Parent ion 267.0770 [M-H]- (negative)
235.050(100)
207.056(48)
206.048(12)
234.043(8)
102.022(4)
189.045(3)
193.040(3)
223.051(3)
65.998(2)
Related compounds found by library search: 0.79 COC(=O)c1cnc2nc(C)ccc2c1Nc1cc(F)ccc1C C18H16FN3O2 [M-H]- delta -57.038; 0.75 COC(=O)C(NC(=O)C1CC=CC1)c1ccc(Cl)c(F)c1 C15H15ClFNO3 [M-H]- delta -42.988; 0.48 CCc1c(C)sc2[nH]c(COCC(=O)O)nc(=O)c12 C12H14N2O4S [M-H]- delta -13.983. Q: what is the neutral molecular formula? C15H12N2O3. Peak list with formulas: 235.050 C14H7N2O2-; 234.043 C14H6N2O2-; 207.056 C13H7N2O-; 206.048 C13H6N2O-. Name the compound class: Isoquinolines and derivatives / Isoquinolones and derivatives. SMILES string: c1(-c2c(C(=O)OC)[nH]c(=O)c3ccccc23)ccc[nH]1. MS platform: Orbitrap ID-X, MSn scans merged into one pseudo-MS2. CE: stepped or merged NCE 20/30/40/60.
